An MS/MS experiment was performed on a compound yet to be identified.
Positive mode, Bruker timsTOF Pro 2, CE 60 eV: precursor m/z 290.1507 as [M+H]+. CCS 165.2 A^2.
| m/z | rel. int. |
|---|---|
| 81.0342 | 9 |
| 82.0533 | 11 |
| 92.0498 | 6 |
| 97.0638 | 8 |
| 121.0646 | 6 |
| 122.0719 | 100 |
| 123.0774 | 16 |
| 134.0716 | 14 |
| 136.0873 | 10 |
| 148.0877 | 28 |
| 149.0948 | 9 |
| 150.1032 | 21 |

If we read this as [M+H]+, the neutral should be 290.1507 - 1.0073 = 289.1434 Da.
The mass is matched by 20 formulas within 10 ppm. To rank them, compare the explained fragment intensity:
C8H19N9OS +0.3 ppm, 100%
C15H19N3O3 +2.7 ppm, 100%
C13H21F2N3S +3.5 ppm, 100%
C9H20N7O2P +6.3 ppm, 100%
C8H16FN9O2 +8.0 ppm, 100%
Equal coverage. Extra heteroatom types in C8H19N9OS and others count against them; C15H19N3O3 stands (+2.7 ppm, RDBE 8).
Going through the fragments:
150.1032 C8H12N3+, loss of C7H8O3
148.0877 C8H10N3+, loss of C7H10O3
136.0873 C7H10N3+, loss of C8H10O3
134.0716 C7H8N3+, loss of C8H12O3
122.0719 C6H8N3+, loss of C9H12O3
97.0638 C6H9O+, loss of C9H11N3O2
81.0342 C5H5O+, loss of C10H15N3O2
Which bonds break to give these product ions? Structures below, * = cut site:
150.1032 *Cc1nnc2n1CCC(*)CC2
148.0877 *Cc1nnc2n1CCC(*)CC2
136.0873 *c1nnc2n1CCC(*)CC2
134.0716 *c1nnc2n1CCC(*)CC2
The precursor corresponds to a C15H19N3O3 species with structure C(=O)(OC)C1CCc2nnc(CCc3ccco3)n2CC1.
